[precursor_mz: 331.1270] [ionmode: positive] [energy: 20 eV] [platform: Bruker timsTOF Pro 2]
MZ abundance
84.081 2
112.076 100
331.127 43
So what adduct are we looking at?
[M+H]+
Q: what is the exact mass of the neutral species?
330.1191
What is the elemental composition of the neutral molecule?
C15H17F3N2O3
Can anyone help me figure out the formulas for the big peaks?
112.076 C6H10NO+
Determine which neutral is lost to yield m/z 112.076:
C9H8F3NO2
Rings/DBs:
7
Substructures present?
amide, lactam, benzene ring, trifluoromethyl
What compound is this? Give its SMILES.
CN1C(=O)CCCC1C(=O)Nc1cccc(OCC(F)(F)F)c1
Name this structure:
1-methyl-6-oxo-N-[3-(2,2,2-trifluoroethoxy)phenyl]piperidine-2-carboxamide
